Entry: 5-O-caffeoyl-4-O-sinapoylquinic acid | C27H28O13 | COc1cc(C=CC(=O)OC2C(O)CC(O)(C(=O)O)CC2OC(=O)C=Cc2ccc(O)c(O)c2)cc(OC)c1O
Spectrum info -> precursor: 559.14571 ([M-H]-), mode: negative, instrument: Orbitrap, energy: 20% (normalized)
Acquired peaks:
161.02460 (3, C9H5O3-), 173.04556 (75, C7H9O5-), 223.06079 (9, C11H11O5-), 397.11243 (100, C18H21O10-)
